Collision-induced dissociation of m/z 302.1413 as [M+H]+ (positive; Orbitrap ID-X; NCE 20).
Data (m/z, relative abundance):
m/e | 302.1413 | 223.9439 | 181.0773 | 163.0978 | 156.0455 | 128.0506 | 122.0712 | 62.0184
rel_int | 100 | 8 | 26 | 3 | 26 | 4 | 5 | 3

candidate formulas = C9H24ClN5O2S (+0.3 ppm), C15H16FN5O (+0.4 ppm), C7H18ClF2N9 (-0.5 ppm), C15H24FNS2 (+2.0 ppm), C14H23NO4S (-2.5 ppm); 13 CHNOPSFCl formulas within 5 ppm
formula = C15H16FN5O
fragments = 181.0773 C9H10FN2O+; 122.0712 C6H8N3+
smiles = Cc1cc(F)cnc1C(=O)N1CCN(c2ncccn2)CC1
